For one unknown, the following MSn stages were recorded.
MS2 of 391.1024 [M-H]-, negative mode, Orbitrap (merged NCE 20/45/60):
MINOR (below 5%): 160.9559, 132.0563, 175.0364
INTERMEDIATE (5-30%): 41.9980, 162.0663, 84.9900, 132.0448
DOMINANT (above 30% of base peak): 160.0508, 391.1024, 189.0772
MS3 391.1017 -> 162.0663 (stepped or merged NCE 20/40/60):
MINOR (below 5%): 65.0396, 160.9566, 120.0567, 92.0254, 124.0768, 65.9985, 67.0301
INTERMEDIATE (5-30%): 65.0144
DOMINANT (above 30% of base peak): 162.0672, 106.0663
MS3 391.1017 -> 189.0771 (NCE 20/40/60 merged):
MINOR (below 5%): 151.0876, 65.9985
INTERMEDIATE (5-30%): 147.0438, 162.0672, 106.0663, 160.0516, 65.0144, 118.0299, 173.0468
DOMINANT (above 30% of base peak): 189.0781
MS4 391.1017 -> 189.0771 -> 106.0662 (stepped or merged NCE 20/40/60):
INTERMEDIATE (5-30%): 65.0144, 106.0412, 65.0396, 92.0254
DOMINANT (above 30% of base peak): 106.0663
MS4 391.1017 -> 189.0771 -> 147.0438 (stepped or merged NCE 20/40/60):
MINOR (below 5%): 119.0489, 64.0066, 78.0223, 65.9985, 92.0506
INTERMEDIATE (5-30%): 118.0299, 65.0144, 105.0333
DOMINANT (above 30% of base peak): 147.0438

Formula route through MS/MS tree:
C18H14F3N4O3- -(C9H4N3O3)-> C9H10F3N- -(C2H2F3)-> C7H8N-
C18H14F3N4O3- -(C9H4N3O3)-> C9H10F3N- -(C2H4N)-> C7H6F3-
Formula: C18H15F3N4O3
Smiles: C1CN(C(=O)Cc2ccc(OC(F)(F)F)cc2)Cc2c1nc1cc[nH]n1c2=O
